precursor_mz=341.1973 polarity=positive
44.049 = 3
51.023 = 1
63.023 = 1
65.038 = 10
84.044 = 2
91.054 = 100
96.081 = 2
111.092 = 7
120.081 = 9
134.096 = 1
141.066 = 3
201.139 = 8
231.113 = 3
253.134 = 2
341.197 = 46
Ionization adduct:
[M+H]+
Molecular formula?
C19H24N4O2
Precursor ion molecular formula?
C19H25N4O2+
Peak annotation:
201.139 C13H17N2+, 120.081 C8H10N+, 111.092 C6H11N2+, 91.054 C7H7+, 65.038 C5H5+
Does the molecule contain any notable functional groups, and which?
tertiary amine, benzene ring, pyrrolidine, pyrimidine
Annotation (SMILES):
Cn1c(N2CC3CN(Cc4ccccc4)CC3C2)cc(=O)n(C)c1=O
Instrument:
Orbitrap ID-X, MSn scans merged into one pseudo-MS2
Which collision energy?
NCE 20/30/40/45/60 merged
